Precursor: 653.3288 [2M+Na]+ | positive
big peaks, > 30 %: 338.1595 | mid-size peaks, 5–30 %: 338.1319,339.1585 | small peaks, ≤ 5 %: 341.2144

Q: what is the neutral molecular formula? C16H21N5O2
Instrument: Bruker timsTOF Pro 2
Energy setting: 20 eV
Collision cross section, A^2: 252.1
